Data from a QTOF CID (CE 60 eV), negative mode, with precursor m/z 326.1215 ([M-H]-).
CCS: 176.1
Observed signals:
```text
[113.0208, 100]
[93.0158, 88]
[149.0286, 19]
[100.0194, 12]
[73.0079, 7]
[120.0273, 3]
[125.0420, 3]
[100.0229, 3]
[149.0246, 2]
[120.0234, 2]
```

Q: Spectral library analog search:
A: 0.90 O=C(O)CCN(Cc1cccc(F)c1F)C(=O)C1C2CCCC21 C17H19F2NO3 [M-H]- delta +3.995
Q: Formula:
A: C16H19F2NO4
Q: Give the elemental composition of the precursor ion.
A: C16H18F2NO4-
Q: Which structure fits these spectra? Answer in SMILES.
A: O=C(O)CCN(Cc1cccc(F)c1F)C(=O)C1CCCOC1
